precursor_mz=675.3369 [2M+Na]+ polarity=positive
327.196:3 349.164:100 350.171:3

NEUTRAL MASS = 326.1743
FORMULA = C18H22N4O2
FRAGMENTS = 349.164 C18H22N4NaO2+
INSTRUMENT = Bruker timsTOF Pro 2
COLLISION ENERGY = 20/40/60 eV combined
CCS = 256.1
